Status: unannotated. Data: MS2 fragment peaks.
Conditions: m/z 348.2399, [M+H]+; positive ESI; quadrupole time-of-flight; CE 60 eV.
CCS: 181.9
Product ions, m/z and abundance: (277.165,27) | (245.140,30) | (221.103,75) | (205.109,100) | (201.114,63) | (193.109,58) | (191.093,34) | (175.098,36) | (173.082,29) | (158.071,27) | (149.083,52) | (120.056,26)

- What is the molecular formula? C18H29N5O2
- 2D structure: COC1CC(CN2CCCC2)N(c2ccnc(N3CCOCC3)n2)C1
